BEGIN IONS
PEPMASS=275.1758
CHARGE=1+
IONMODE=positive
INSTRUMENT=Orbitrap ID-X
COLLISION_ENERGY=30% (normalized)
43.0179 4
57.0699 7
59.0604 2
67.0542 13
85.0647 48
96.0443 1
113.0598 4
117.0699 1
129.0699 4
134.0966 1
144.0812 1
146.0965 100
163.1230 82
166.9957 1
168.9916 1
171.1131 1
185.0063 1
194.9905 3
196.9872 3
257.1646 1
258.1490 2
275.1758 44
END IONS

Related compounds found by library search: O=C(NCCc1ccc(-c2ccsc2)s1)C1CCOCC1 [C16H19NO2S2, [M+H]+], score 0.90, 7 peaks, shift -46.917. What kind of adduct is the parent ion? [M+H]+. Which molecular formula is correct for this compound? C16H22N2O2. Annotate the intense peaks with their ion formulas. 163.1230 C10H15N2+, 146.0965 C10H12N+, 129.0699 C10H9+, 113.0598 C6H9O2+, 85.0647 C5H9O+, 67.0542 C5H7+, 57.0699 C4H9+, 43.0179 C2H3O+. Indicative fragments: 57.0699 = butyl cation. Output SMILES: NC1CN(C(=O)C2CCOCC2)CC1c1ccccc1.
